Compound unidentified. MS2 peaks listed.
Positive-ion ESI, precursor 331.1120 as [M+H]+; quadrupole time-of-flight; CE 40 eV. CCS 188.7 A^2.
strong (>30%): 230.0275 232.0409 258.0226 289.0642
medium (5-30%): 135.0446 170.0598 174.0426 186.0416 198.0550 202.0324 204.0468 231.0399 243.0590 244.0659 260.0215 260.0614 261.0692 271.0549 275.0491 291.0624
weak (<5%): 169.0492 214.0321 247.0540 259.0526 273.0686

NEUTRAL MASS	330.1038
PRECURSOR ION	C17H19N2O3S+
FRAGMENTS	289.0642 C14H13N2O3S+; 258.0226 C13H8NO3S+; 230.0275 C12H8NO2S+
FORMULA	C17H18N2O3S
RDBE	10
GROUPS	amide; methoxy; benzene ring; thiazole
SMILES	C=CCOc1ccc(C=Cc2ncc(C(=O)NC)s2)cc1OC
